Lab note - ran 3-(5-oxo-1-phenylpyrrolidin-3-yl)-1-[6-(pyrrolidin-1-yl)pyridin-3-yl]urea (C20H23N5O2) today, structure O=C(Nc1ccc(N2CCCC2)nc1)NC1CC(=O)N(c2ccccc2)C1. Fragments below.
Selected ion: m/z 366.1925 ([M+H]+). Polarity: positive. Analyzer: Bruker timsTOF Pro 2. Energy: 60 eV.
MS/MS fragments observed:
- 104.0497	5 = C7H6N+
- 117.0583	7 = C8H7N+
- 119.0245	18 = C6H3N2O+
- 121.0400	3 = C6H5N2O+
- 122.0719	4 = C6H8N3+
- 132.0813	11 = C9H10N+
- 136.0510	6 = C6H6N3O+
- 148.0510	100 = C7H6N3O+
- 160.0512	4 = C8H6N3O+
- 160.0767	13 = C10H10NO+
- 162.0665	2 = C8H8N3O+
- 162.1032	6 = C9H12N3+
- 164.1185	3 = C9H14N3+
- 173.0587	3
- 188.0827	60 = C10H10N3O+
- 190.0982	64 = C10H12N3O+
